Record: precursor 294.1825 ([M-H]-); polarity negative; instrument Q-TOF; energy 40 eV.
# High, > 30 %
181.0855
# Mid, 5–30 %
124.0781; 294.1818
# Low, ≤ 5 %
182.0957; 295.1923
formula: C15H25N3O3
fragments: 124.0781 C7H10NO-
rdbe: 5
groups: alcohol, urea
smiles: CC(C)(C)c1cc(NC(=O)NC2CCCCC2CO)no1
